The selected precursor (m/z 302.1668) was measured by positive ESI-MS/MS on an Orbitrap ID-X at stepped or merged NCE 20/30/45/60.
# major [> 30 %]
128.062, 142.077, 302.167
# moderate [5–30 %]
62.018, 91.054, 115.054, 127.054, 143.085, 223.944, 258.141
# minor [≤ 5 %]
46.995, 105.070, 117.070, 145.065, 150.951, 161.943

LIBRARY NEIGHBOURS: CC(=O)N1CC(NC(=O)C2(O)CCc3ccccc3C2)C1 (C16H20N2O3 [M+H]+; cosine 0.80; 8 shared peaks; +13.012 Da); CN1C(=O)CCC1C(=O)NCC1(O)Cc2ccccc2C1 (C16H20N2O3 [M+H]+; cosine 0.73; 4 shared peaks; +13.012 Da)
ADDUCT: [M+H]+
NEUTRAL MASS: 301.1590
FORMULA: C17H20FN3O
FRAGMENTS: 258.141 C15H17FN3+, 143.085 C11H11+, 142.077 C6H9FN3+, 128.062 C5H7FN3+, 127.054 C10H7+, 115.054 C9H7+, 105.070 C8H9+, 91.054 C7H7+
GROUPS: alcohol; benzene ring; pyrimidine; aryl fluoride
SMILES: CCc1ncnc(NCC2(c3ccccc3)CC(O)C2)c1F
NAME: (1s,3s)-3-{[(6-ethyl-5-fluoropyrimidin-4-yl)amino]methyl}-3-phenylcyclobutan-1-ol
